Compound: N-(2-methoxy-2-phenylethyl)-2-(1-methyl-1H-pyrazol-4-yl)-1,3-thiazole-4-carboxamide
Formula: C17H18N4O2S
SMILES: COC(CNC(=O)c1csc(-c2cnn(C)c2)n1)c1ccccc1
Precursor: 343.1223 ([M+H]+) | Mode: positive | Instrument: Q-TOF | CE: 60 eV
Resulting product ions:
77.0400; 7% <C6H5+> / 93.0429; 2% / 103.0554; 11% <C8H7+> / 105.0696; 5% <C8H9+> / 120.0565; 100% / 132.0500; 2% / 132.0547; 3% / 132.0598; 4% / 137.0180; 10% <C6H5N2S+> / 164.0270; 29% / 164.0319; 5% / 192.0231; 22% <C8H6N3OS+>
CCS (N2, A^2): 182.7
